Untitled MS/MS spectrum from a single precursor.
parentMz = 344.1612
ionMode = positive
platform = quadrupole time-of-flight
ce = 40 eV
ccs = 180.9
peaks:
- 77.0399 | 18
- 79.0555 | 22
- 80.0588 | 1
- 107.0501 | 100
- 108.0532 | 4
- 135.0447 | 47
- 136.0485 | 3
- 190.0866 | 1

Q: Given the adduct [M+H]+, what is the neutral mass? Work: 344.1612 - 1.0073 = 343.1539 Da.
Mass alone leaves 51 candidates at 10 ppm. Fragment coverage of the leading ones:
C11H21N9O2S +0.1 ppm, 99%
C15H22FN3O5 -1.2 ppm, 99%
C18H21N3O4 +2.1 ppm, 99%
Result: C18H21N3O4 (+2.1 ppm, RDBE 10). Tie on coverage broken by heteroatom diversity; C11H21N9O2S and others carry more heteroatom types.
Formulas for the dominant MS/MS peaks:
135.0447 C8H7O2+, loss of C10H15N3O2
107.0501 C7H7O+, loss of C11H15N3O3
79.0555 C6H7+, loss of C12H15N3O4
77.0399 C6H5+, loss of C12H17N3O4
Taken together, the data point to (2R,3S)-3-(3-cyclopropyl-1,2,4-oxadiazol-5-yl)-4-(2-cyclopropylfuran-3-carbonyl)-2-methylmorpholine (C18H21N3O4; CC1OCCN(C(=O)c2ccoc2C2CC2)C1c1nc(C2CC2)no1).
Exact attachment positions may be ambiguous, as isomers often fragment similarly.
